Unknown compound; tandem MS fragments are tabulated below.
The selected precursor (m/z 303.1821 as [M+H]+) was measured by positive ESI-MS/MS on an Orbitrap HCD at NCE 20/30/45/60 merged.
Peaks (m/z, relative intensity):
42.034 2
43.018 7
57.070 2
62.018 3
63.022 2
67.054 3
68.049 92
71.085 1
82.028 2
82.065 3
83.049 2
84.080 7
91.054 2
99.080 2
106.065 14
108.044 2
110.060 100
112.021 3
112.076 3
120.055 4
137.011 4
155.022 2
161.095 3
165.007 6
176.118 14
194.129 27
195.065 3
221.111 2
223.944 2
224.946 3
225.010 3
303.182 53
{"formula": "C16H22N4O2", "smiles": "Cc1noc(C)c1CN1CCCC(c2nc(C3CC3)no2)C1"}
